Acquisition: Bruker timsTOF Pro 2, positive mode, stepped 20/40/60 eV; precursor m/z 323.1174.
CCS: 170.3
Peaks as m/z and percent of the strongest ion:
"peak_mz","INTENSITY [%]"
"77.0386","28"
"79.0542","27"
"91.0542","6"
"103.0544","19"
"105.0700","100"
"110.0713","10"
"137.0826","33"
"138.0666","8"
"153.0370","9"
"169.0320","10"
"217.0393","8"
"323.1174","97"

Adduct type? [M+H]+. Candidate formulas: C14H18N4O3S (+0.5 ppm), C15H11FN8 (+3.3 ppm), C11H16F2N4O5 (+3.9 ppm), C11H20Cl2N6O (+7.9 ppm), C7H18F3N6O3P (-9.0 ppm); 60 CHNOPSFCl formulas within 10 ppm. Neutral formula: C14H18N4O3S. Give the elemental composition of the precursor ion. C14H19N4O3S+. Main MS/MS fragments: 169.0320 C8H9O2S+, 153.0370 C8H9OS+, 138.0666 C6H8N3O+, 137.0826 C6H9N4+, 110.0713 C5H8N3+, 105.0700 C8H9+, 103.0544 C8H7+, 77.0386 C6H5+. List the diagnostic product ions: 77.0386 = phenyl. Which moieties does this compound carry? sulfonamide, benzene ring. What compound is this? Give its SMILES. Cc1ccc(S(=O)(=O)NC2CCOC2c2ncn[nH]2)c(C)c1.
